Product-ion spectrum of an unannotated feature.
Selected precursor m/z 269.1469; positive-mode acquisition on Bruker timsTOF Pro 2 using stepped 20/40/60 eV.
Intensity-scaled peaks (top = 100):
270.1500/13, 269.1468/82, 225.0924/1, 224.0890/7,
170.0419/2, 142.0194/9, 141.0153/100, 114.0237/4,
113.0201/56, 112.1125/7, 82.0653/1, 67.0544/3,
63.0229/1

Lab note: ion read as [M+H]+, so M = 269.1469 - 1.0073 = 268.1396 Da.
Q: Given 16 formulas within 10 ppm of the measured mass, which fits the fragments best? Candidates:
C9H16N8O2 0.0 ppm, 6%
C11H19F3N2O2 -0.9 ppm, 8%
C9H24N4OS2 +1.8 ppm, 56%
C14H18F2N2O +3.4 ppm, 86%
The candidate C14H18F2N2O wins on explained fragment intensity; error +3.4 ppm, RDBE 6.
So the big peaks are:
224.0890 C12H12F2NO+, loss of dimethylamine or ethylamine (C2H7N)
141.0153 C7H3F2O+, loss of C7H16N2
113.0201 C6H3F2+, loss of C8H16N2O
112.1125 C7H14N+, loss of C7H5F2NO
Answer: C14H18F2N2O, CN(C)C1CC(CNC(=O)c2ccc(F)c(F)c2)C1
